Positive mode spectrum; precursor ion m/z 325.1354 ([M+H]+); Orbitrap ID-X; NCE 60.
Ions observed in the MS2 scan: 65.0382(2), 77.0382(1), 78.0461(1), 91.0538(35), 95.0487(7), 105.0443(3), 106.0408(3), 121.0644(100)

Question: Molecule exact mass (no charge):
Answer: 324.1296
Question: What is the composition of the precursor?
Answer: C19H21N2OS+
Question: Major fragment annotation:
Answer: 121.0644 C8H9O+, 95.0487 C6H7O+, 91.0538 C7H7+
Question: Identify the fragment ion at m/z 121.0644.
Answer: C8H9O+
Question: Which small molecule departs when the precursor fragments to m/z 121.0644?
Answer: C11H12N2S
Question: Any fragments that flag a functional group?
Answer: 91.0538 = benzyl/tropylium
Question: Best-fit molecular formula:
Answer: C19H20N2OS
Question: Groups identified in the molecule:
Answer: methoxy, nitrile, thioether, benzene ring, pyridine
Question: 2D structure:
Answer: COc1ccccc1CSc1nc2c(cc1C#N)CCCCC2
